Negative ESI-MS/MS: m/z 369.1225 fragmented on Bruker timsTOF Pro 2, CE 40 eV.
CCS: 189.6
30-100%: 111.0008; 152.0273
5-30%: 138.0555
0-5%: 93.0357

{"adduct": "[M+HCOO]-", "candidate_formulas": "C9H20F4N4O2S (0.0 ppm), C16H21ClN2O3 (+0.7 ppm), C14H25FO3S2 (+4.3 ppm), C11H18F6N2O2 (-9.1 ppm); 48 CHNOPSFCl formulas within 10 ppm", "formula": "C16H21ClN2O3", "smiles": "C1=CC(NC(=O)NC(COC)c2ccc(Cl)cc2)CC1CO"}
